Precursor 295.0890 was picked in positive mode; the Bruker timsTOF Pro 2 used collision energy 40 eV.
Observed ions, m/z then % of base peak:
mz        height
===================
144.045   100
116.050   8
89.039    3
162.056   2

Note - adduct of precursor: [M+H]+
Possible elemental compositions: C14H12F2N2O3 (+0.4 ppm), C19H15ClO (+2.0 ppm), C7H17F2N2O6P (+8.5 ppm), C12H11F5N2O (+8.7 ppm); 52 CHNOPSFCl formulas within 10 ppm
Predicted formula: C14H12F2N2O3
Report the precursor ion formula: C14H13F2N2O3+
How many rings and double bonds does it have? 9
Functional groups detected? amide; alcohol; benzene ring; pyridine
Structure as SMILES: O=C(c1cc(=O)c2ccccc2[nH]1)N1CC(O)(C(F)F)C1
